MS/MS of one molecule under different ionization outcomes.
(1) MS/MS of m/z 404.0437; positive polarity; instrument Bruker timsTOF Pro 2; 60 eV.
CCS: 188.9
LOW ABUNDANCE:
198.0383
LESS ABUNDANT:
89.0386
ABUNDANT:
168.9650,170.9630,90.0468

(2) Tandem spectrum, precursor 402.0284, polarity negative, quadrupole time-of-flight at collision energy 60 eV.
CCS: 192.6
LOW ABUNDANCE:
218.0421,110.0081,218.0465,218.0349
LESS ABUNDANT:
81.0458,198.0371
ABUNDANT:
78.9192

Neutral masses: 403.0364 from 404.0437 as [M+H]+, 403.0357 from 402.0284 as [M-H]-.
1. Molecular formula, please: C18H18BrN3OS
2. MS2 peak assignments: from the [M+H]+ precursor, 168.9650 C7H6Br+, 90.0468 C7H6+, 89.0386 C7H5+
3. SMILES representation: CC(C)(C#N)CNC(=O)c1cccnc1SCc1ccc(Br)cc1
